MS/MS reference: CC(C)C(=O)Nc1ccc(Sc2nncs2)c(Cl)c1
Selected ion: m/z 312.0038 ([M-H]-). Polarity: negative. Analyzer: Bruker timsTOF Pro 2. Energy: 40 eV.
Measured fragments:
# Big peaks, over 30%
181.972 / 183.963 / 253.022
# Mid-size peaks, 5 to 30%
84.986 / 182.979 / 217.045 / 312.005
# Small peaks, up to 5%
183.004 / 202.021 / 221.049 / 227.016 / 228.024 / 235.011 / 241.960
CCS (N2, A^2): 170.4
